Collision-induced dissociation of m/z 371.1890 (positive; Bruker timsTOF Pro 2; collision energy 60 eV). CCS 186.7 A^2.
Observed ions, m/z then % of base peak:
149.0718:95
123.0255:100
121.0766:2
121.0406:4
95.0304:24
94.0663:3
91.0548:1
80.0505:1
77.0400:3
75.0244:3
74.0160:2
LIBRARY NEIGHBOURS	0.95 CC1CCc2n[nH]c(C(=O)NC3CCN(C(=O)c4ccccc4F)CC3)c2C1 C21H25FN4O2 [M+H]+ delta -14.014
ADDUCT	[M+H]+
FORMULA	C20H23FN4O2
FRAGMENTS	123.0255 C7H4FO+, 95.0304 C6H4F+
SMILES	O=C(NC1CCN(C(=O)c2ccccc2F)CC1)c1[nH]nc2c1CCCC2
